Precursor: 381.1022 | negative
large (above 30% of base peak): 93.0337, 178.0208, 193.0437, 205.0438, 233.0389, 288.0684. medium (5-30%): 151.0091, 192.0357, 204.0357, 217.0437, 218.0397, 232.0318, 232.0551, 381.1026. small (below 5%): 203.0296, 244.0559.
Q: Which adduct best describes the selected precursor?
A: [M-H]-
Q: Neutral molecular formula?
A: C19H18N4O3S
Q: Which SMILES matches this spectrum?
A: Cc1sc2[nH]c(CCc3nc(COc4ccccc4)no3)nc(=O)c2c1C
Q: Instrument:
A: Bruker timsTOF Pro 2
Q: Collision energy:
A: 40 eV
Q: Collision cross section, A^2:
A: 193.4
